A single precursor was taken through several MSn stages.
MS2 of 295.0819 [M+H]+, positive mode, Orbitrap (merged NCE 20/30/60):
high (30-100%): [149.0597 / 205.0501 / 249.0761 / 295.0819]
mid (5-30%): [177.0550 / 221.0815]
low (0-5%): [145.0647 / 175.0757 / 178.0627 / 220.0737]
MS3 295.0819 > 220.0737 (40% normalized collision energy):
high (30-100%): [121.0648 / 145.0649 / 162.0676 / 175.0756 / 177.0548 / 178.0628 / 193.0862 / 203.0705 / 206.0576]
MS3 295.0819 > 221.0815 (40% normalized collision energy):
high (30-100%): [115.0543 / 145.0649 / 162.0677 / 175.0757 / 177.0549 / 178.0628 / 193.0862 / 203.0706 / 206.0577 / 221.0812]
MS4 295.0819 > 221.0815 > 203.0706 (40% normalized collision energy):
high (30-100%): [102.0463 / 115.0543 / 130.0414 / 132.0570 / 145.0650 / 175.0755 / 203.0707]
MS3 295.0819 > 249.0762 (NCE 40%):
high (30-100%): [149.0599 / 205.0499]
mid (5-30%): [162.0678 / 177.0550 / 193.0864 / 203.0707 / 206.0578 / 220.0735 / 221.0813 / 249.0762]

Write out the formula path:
C14H15O7+ -(C2H3O3)-> C12H12O4+
C14H15O7+ -(C2H2O3)-> C12H13O4+ -(H2O)-> C12H11O3+
C14H15O7+ -(CH2O2)-> C13H13O5+
Which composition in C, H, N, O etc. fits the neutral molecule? C14H14O7
Class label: Phenylpropanoids and polyketides / Isocoumarins and derivatives
Translate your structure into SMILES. COc1cc(OC)c2c(=O)oc(CC(O)C(=O)O)cc2c1
